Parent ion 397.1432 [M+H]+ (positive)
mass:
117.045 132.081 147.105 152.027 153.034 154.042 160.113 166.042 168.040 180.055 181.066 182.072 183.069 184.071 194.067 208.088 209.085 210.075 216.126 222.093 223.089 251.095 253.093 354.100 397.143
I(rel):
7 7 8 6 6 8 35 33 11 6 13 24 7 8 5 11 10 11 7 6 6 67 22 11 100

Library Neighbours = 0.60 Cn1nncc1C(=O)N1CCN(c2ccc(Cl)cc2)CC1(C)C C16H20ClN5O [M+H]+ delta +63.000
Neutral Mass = 396.1353
Candidate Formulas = C16H24ClF3N4S (-0.8 ppm), C21H21ClN4O2 (+1.6 ppm), C11H28Cl2FN6O2P (-3.3 ppm), C16H21ClF4N4O (+4.9 ppm), C18H24F4O3S (-5.8 ppm); 161 CHNOPSFCl formulas within 10 ppm
Formula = C21H21ClN4O2
Precursor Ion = C21H22ClN4O2+
Fragments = 354.100 C19H17ClN3O2+, 251.095 C13H16ClN2O+, 209.085 C11H14ClN2+, 182.072 C10H13ClN+, 166.042 C9H9ClN+, 160.113 C11H14N+, 154.042 C8H9ClN+, 147.105 C10H13N+
Rdbe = 13
Smiles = CCc1ccc(N2CCN(C(=O)C(=O)Nc3ccc(C#N)cc3)CC2)cc1Cl
Instrument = Bruker timsTOF Pro 2
Collision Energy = 20/40/60 eV combined
Ccs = 211.4
